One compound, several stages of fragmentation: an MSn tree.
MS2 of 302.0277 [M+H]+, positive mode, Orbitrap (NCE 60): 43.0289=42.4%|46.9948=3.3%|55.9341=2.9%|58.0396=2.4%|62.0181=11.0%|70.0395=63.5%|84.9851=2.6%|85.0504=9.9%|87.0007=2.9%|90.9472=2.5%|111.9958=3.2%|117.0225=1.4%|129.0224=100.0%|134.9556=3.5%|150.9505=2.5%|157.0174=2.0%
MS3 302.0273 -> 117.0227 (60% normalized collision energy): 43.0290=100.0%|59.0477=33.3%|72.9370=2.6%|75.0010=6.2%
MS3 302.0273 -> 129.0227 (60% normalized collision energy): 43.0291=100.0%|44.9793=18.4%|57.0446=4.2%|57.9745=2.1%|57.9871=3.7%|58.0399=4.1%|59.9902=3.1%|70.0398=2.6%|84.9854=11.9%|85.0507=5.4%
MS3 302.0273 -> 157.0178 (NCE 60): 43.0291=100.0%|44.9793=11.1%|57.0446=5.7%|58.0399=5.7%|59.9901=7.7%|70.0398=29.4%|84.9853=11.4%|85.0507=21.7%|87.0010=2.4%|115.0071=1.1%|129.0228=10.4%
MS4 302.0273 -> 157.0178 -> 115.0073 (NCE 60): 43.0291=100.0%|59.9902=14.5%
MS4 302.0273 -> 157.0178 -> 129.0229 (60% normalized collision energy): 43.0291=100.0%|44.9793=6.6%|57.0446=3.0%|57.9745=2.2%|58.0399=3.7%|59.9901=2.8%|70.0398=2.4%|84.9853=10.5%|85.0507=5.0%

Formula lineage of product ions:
C10H10ClFN5OS+ -(C8H5ClFNO)-> C2H5N4S+
C10H10ClFN5OS+ -(C6H5ClFN)-> C4H5N4OS+ -(C2H2O)-> C2H3N4S+
C10H10ClFN5OS+ -(C6H5ClFN)-> C4H5N4OS+ -(CO)-> C3H5N4S+
Molecular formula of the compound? C10H9ClFN5OS. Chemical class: Benzenoids > Benzene and substituted derivatives > Anilides. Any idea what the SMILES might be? Nc1nc(SCC(=O)Nc2ccc(F)c(Cl)c2)n[nH]1.
